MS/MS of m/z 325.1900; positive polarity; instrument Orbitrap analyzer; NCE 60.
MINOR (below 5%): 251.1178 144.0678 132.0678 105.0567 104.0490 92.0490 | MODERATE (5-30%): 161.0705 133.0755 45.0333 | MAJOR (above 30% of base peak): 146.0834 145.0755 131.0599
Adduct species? [M+H]+
Formulas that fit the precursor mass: C12H28N4O4S (-1.2 ppm), C13H29FN4S2 (+3.0 ppm), C20H24N2O2 (-3.3 ppm), C13H29N2O5P (+4.1 ppm), C18H23F3N2 (+4.3 ppm); 13 CHNOPSFCl formulas within 5 ppm
What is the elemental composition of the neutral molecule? C20H24N2O2
List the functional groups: methoxy, benzene ring, imidazole
Can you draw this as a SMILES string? COCn1c(COc2cc(C)ccc2C(C)C)nc2ccccc21
Exam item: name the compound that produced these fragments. 2-[(2-isopropyl-5-methylphenoxy)methyl]-1-(methoxymethyl)-1H-benzimidazole
